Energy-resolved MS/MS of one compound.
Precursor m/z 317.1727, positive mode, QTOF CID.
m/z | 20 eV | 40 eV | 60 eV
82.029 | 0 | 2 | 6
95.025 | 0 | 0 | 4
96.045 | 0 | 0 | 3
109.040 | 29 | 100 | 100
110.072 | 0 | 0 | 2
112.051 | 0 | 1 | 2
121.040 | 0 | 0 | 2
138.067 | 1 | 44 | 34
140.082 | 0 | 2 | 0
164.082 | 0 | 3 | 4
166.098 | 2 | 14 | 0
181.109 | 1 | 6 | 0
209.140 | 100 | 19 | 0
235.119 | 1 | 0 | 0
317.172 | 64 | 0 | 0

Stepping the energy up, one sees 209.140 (C10H17N4O+) lose its lead to 109.040 (C5H5N2O+).
1. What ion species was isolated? [M+H]+
2. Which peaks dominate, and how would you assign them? 209.140 C10H17N4O+; 166.098 C8H12N3O+; 138.067 C6H8N3O+; 109.040 C5H5N2O+
3. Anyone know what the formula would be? C15H20N6O2
4. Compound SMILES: CCOc1ccnc(N2CCN(C(=O)c3cn[nH]c3C)CC2)n1
